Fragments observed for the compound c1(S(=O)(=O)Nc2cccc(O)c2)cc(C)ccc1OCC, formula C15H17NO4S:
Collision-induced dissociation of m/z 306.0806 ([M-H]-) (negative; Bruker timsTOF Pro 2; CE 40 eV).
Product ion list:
106.043 27 C7H6O-
107.037 47
107.049 17 C7H7O-
108.045 18 C6H6NO-
122.037 100
145.067 6
146.073 5
170.004 3 C7H6O3S-
195.069 33
197.048 20
212.073 55
214.088 3
Collision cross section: 185.4
